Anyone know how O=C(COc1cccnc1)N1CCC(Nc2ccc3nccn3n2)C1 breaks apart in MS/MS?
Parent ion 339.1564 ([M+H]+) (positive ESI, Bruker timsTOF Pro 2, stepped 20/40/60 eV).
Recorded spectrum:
30-100%: 339.157 [C17H19N6O2+]
5-30%: 107.049, 120.056 [C6H6N3+], 134.059, 135.067 [C6H7N4+], 161.083 [C8H9N4+], 173.083 [C9H9N4+], 202.110 [C10H12N5+]
Collision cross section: 175.2
